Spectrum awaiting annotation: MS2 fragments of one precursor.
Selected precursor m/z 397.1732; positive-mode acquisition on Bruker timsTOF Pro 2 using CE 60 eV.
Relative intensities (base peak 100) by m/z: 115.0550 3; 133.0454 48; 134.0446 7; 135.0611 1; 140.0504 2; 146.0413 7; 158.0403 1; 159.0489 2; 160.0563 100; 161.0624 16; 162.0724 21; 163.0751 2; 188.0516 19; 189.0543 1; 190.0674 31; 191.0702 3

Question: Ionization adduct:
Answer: [M+H]+
Question: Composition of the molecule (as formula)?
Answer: C23H22F2N2O2
Question: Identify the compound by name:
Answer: 1-(7-fluoro-2-methylquinoline-3-carbonyl)-4-[(2-fluorophenyl)methyl]piperidin-4-ol
Question: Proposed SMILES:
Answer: Cc1nc2cc(F)ccc2cc1C(=O)N1CCC(O)(Cc2ccccc2F)CC1
